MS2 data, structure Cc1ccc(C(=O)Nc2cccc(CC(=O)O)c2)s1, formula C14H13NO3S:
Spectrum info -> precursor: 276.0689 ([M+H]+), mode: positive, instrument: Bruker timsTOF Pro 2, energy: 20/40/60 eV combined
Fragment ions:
77.039	128	C6H5+
78.034	30
97.011	103	C5H5S+
104.050	92	C7H6N+
125.006	751	C6H5OS+
127.002	46
132.045	999	C8H6NO+
168.081	43
170.060	21
196.076	226
197.083	129
212.053	23	C13H10NS+
215.040	31	C12H9NOS+
230.064	771	C13H12NOS+
276.069	50	C14H14NO3S+
CCS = 160.3
